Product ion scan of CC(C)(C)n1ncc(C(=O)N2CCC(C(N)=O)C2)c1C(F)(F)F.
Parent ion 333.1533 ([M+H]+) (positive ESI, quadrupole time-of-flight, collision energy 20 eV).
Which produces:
Peak m/z: 98.061; 115.088; 163.012; 257.085; 260.065; 277.092; 333.154
rel_int: 3; 6; 6; 8; 15; 100; 5
assignment: C5H8NO+; C5H11N2O+; C5H2F3N2O+; C10H11F2N4O2+; C10H9F3N3O2+; C10H12F3N4O2+; C14H20F3N4O2+
